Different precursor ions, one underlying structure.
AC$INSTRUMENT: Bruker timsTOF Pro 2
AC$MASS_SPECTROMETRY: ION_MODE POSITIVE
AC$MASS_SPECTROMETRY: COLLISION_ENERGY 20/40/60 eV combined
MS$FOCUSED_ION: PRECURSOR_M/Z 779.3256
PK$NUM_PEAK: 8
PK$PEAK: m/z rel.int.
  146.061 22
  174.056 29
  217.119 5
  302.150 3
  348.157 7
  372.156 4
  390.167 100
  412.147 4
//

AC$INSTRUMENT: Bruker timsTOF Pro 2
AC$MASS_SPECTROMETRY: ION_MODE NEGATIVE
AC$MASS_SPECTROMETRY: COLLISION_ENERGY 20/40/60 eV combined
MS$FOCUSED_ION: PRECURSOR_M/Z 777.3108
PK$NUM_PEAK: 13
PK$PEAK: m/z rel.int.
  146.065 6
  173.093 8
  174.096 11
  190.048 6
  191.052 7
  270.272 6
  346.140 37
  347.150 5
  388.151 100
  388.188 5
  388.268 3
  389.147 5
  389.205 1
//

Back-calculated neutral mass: 389.1592 from 779.3256 as [2M+H]+; 389.1590 from 777.3108 as [2M-H]-.
- what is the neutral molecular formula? C19H23N3O6
- Can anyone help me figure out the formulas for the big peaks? from the [2M-H]- precursor, 388.151 C19H22N3O6-; 346.140 C17H20N3O5-; 173.093 C7H13N2O3-
- Which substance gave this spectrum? 2-[N-({4-[2-(1-oxo-2,3-dihydro-1H-isoindol-2-yl)acetyl]morpholin-2-yl}methyl)acetamido]acetic acid
- Any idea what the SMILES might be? CC(=O)N(CC(=O)O)CC1CN(C(=O)CN2Cc3ccccc3C2=O)CCO1
